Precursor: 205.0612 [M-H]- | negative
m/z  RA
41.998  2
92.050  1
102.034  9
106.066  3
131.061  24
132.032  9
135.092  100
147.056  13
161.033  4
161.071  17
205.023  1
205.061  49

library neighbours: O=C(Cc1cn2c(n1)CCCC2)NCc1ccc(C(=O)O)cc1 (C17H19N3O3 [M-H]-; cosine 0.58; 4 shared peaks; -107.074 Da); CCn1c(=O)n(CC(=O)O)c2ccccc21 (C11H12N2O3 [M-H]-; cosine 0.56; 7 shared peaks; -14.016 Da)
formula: C10H10N2O3
neutral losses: CO2 (carbon dioxide) to 161.071
smiles: Cn1c(=O)n(CC(=O)O)c2ccccc21
instrument: Orbitrap ID-X
collision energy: merged NCE 15/20/30/60
